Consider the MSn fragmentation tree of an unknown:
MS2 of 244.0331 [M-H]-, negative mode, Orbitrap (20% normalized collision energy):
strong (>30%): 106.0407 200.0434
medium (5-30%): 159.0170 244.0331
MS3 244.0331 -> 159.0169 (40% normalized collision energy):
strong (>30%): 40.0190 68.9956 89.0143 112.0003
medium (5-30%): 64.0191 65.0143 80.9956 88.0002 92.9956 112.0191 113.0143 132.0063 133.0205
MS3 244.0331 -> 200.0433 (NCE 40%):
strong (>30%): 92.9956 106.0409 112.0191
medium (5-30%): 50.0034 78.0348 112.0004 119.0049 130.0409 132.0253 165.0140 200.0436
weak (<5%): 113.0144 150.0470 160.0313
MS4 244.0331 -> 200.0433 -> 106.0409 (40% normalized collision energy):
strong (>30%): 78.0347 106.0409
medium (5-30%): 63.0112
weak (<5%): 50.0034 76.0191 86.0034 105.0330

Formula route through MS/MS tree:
C9H5F3N3O2- -(CO2)-> C8H5F3N3-
1. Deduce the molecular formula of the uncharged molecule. C9H6F3N3O2
2. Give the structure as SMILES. Cc1cc2nc(C(=O)O)cc(C(F)(F)F)n2n1
